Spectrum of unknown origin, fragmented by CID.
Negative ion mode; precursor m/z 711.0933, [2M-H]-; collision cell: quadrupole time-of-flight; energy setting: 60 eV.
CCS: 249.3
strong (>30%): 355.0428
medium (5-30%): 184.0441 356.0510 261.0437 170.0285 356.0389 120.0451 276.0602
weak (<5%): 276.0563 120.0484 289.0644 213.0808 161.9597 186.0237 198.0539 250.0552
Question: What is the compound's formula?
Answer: C14H16N2O5S2
Question: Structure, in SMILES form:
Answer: CNS(=O)(=O)c1ccc(Oc2ccc(S(=O)(=O)NC)cc2)cc1
